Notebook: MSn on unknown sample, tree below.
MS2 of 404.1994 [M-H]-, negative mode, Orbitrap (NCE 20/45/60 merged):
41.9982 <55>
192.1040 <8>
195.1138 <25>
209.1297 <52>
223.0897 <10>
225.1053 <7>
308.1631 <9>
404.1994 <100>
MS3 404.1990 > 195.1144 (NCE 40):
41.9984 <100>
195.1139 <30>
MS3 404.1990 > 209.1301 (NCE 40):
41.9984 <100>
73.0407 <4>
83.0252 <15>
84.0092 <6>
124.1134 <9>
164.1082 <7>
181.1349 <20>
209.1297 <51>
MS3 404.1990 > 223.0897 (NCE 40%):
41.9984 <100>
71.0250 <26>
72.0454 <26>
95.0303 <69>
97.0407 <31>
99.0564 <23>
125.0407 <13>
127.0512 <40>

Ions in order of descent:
C21H27FN3O4- -(C11H12FNO2)-> C10H15N2O2-
C21H27FN3O4- -(C10H10FNO2)-> C11H17N2O2-
C21H27FN3O4- -(C10H15NO2)-> C11H12FN2O2-
- MolecularFormula: C21H28FN3O4
- Best-matching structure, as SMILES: CC1CC(C)CC2(C1)NC(=O)N(CC(=O)NC(C)C(O)c1ccc(F)cc1)C2=O
